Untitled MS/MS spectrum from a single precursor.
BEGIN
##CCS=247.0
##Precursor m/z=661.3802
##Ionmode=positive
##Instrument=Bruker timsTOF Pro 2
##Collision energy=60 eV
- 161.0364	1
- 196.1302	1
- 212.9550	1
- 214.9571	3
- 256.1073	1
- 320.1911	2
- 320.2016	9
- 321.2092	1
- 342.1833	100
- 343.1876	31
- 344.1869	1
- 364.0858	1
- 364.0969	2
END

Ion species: [2M+Na]+
Identify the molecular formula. C19H26FNO2
Which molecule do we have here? 4-(3-fluorophenyl)-1-[6-(hydroxymethyl)-2-azabicyclo[2.2.2]octan-2-yl]-3-methylbutan-1-one
Suggested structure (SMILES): CC(CC(=O)N1CC2CCC1C(CO)C2)Cc1cccc(F)c1
